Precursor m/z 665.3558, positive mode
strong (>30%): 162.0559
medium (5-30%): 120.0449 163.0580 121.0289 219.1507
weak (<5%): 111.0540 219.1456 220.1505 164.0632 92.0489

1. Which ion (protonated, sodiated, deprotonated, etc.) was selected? [2M+H]+
2. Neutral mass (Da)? 332.1736
3. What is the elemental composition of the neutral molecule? C18H24N2O4
4. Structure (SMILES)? CCC1CCCCN1C(=O)COC(=O)c1ccc(NC(C)=O)cc1
5. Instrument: Bruker timsTOF Pro 2
6. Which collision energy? 60 eV
7. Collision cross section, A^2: 255.2
